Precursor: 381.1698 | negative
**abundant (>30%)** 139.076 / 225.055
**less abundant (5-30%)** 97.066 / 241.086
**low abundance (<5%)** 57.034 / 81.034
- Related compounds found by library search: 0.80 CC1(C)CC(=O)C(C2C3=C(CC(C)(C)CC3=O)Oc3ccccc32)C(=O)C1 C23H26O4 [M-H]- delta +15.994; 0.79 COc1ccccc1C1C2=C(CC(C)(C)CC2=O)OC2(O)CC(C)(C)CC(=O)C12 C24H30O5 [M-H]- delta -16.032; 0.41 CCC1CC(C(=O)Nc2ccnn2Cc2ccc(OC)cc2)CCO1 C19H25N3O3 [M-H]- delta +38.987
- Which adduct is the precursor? [M-H]-
- Neutral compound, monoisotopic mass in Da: 382.1780
- Formulas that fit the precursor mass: C11H27ClN10OS (-2.0 ppm), C14H25F3N6OS (+2.1 ppm), C23H26O5 (-2.5 ppm), C14H28F2N6S2 (-3.7 ppm); 45 CHNOPSFCl formulas within 5 ppm
- Best-fit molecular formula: C23H26O5
- Determine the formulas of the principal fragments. 241.086 C15H13O3-, 225.055 C14H9O3-, 139.076 C8H11O2-, 97.066 C6H9O-, 81.034 C5H5O-, 57.034 C3H5O-
- What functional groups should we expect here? ketone; phenol; benzene ring
- Which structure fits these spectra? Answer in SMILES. CC1(C)CC(=O)C2=C(C1)OC1=C(C(=O)CC(C)(C)C1)C2c1ccc(O)cc1O
- Instrument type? Orbitrap ID-X
- CE: NCE 60%
